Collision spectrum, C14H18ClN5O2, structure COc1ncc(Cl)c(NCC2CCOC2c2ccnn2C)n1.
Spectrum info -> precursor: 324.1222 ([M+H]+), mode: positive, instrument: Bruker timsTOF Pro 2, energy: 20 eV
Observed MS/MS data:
m/z (Th),Relative,label
153.1028,100,C8H13N2O+
160.0275,3,C5H7ClN3O+
165.1026,22,C9H13N2O+
172.0277,23,C6H7ClN3O+
324.1228,26,C14H19ClN5O2+
